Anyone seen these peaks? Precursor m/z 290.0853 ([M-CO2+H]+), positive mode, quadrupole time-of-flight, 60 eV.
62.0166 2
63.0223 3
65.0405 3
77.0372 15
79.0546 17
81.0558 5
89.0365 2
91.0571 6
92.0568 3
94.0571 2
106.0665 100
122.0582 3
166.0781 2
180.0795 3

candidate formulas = C10H21Cl2N3O3S (-0.6 ppm), C16H15NO5S (+2.3 ppm), C12H8F5N5O (+8.9 ppm); 78 CHNOPSFCl formulas within 10 ppm
formula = C16H15NO5S
precursor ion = C15H16NO3S+
smiles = Cc1cc(NS(=O)(=O)c2ccc3c(c2)COC3)ccc1C(=O)O
